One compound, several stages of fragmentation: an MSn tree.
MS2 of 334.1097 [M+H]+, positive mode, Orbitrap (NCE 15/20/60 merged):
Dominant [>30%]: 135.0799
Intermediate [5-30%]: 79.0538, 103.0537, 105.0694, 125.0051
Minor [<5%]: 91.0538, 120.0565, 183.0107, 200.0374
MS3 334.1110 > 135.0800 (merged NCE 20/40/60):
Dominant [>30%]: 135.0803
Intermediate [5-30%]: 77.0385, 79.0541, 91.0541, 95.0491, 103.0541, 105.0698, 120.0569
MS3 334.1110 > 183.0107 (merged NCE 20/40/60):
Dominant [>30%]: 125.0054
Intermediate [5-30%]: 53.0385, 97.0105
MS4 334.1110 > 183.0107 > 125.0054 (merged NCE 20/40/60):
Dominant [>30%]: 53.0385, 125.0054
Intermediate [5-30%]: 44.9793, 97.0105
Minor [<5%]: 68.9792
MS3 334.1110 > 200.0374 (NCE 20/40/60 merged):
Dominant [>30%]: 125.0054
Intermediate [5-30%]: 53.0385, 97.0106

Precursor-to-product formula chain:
C17H20NO4S+ -(C8H9NO3S)-> C9H11O+
C17H20NO4S+ -(C9H13NO)-> C8H7O3S+ -(C2H2O2)-> C6H5OS+
C17H20NO4S+ -(C9H10O)-> C8H10NO3S+
Formula: C17H19NO4S
Smiles: COc1ccc(C(C)NC(=O)COC(=O)c2sccc2C)cc1
